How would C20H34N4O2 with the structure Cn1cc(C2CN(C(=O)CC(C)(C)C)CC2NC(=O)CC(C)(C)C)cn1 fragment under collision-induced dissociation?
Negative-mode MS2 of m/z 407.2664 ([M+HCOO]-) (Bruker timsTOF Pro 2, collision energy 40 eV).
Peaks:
{114.093, 29} (C6H12NO-); {155.119, 7} (C8H15N2O-); {165.114, 5} (C8H13N4-); {263.188, 100} (C14H23N4O-); {361.261, 79} (C20H33N4O2-); {361.275, 13}; {362.259, 3}
